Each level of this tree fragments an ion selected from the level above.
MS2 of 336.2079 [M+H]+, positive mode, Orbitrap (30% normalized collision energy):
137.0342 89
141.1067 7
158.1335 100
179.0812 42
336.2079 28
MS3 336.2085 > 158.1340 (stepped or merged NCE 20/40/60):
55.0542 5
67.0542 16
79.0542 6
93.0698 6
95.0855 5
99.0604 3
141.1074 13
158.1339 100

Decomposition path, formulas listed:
C18H27FN3O2+ -(C9H10N2O2)-> C9H17FN+
{"formula": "C18H26FN3O2", "smiles": "CC(C)Oc1cnccc1NC(=O)N1C2CCC1CC(CCF)C2"}
